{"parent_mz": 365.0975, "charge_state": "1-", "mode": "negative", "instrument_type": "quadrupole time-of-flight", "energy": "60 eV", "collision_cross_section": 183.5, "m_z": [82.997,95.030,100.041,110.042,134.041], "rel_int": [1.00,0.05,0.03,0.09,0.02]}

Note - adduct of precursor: [M-H]-. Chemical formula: C17H19FN2O4S. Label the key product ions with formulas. 110.042 C6H5FN-; 95.030 C6H4F-; 82.997 C4H3S-. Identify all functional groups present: amide, alcohol, benzene ring, thiophene, aryl fluoride. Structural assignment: CC(CO)(CO)NC(=O)C(=O)N(Cc1cccs1)c1ccc(F)cc1.
